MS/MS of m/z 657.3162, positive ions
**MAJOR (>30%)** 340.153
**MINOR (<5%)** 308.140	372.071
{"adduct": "[2M+Na]+", "formula": "C18H23NO4", "instrument": "Bruker timsTOF Pro 2", "collision_energy": "40 eV", "ccs": "258.1"}
